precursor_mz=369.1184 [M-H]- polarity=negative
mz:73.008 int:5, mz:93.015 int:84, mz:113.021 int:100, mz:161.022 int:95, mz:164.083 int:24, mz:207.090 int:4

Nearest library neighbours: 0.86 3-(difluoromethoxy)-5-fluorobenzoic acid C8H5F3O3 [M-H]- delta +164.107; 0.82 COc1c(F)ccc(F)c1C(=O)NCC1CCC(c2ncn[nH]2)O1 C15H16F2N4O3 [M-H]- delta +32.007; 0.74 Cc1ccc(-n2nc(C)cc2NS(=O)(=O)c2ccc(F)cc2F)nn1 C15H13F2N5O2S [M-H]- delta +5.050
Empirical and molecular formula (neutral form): C16H17F3N4O3
Major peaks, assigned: 164.083 C8H10N3O-; 161.022 C7H4F3O-; 113.021 C6H3F2-; 93.015 C6H2F-; 73.008 C6H-
Identify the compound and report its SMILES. COCc1nc2n(n1)CC(NC(=O)c1cc(OC(F)F)ccc1F)CC2
MS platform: Bruker timsTOF Pro 2
Which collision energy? 40 eV
Collision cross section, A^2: 188.9
